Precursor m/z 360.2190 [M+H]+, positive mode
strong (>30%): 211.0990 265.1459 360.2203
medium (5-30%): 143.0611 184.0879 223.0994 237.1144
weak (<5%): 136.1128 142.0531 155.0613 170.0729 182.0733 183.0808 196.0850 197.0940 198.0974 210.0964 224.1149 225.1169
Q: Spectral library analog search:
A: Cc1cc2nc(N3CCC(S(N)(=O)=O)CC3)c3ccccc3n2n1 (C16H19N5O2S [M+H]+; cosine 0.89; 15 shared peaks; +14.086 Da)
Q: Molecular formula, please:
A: C22H25N5
Q: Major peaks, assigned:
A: 265.1459 C16H17N4+; 237.1144 C14H13N4+; 223.0994 C13H11N4+; 211.0990 C12H11N4+; 184.0879 C11H10N3+; 182.0733 C11H8N3+; 170.0729 C10H8N3+; 136.1128 C9H14N+
Q: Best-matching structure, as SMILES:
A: Cc1cc2nc(N3CCC(n4c(C)ccc4C)CC3)c3ccccc3n2n1
Q: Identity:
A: 4-(2,5-dimethyl-1H-pyrrol-1-yl)-1-{2-methylpyrazolo[1,5-a]quinazolin-5-yl}piperidine
Q: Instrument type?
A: Bruker timsTOF Pro 2
Q: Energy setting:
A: 20/40/60 eV combined
Q: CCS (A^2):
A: 195.1
